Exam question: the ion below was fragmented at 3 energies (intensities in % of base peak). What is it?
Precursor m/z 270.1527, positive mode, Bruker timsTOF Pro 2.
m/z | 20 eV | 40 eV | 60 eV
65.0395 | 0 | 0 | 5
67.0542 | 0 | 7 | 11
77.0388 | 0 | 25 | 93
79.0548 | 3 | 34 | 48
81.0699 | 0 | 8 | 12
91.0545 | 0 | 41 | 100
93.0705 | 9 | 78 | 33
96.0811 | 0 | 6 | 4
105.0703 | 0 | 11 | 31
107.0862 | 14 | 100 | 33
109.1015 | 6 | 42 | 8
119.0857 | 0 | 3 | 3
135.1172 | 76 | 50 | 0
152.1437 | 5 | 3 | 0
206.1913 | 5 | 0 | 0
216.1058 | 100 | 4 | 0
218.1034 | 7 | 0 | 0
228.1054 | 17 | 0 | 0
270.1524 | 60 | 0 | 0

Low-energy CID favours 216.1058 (C10H18NO2S+), whereas high-energy CID favours 91.0545 (C7H7+).
1. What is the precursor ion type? [M+H]+
2. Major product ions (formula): 228.1054 C11H18NO2S+, 216.1058 C10H18NO2S+, 135.1172 C10H15+, 109.1015 C8H13+, 107.0862 C8H11+, 105.0703 C8H9+, 93.0705 C7H9+, 91.0545 C7H7+
3. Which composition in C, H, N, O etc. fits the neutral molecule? C14H23NO2S
4. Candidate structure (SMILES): C12CCC3(CS(=O)(=O)N(CC4CC4)C3C1)C2(C)C
